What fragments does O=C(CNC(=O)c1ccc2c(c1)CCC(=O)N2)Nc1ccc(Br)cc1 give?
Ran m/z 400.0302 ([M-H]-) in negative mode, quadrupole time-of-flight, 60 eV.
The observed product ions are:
strong (>30%): 78.920 [Br-]
medium (5-30%): 143.061 [C9H7N2-] 144.045 [C9H6NO-] 146.061 [C9H8NO-] 155.061 [C10H7N2-] 169.961 [C6H5BrN-] 171.056 [C10H7N2O-] 174.056 [C10H8NO2-] 183.056 [C11H7N2O-] 184.064 [C11H8N2O-] 185.071 [C11H9N2O-]
weak (<5%): 145.053 [C9H7NO-] 157.077 [C10H9N2-] 167.061 169.041 [C10H5N2O-] 170.049 [C10H6N2O-] 199.052 [C11H7N2O2-] 201.067 [C11H9N2O2-]
Ion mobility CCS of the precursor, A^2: 194.9
